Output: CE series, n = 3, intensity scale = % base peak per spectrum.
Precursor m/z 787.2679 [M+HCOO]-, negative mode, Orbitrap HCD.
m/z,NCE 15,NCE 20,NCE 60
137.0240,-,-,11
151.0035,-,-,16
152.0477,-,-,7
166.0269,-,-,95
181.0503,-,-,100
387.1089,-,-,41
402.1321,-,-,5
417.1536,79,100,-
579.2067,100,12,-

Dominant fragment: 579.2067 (C28H35O13-) at low energy, 181.0503 (C9H9O4-) at high energy.
{"fragments": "579.2067 C28H35O13-, 417.1536 C22H25O8-, 181.0503 C9H9O4-", "formula": "C34H46O18", "class": "Lignan glycosides", "np_class": "Shikimates and Phenylpropanoids > Lignans > Furofuranoid lignans", "name": "Liriodendrin", "smiles": "COc1cc(C2OCC3C(c4cc(OC)c(OC5OC(CO)C(O)C(O)C5O)c(OC)c4)OCC23)cc(OC)c1OC1OC(CO)C(O)C(O)C1O"}
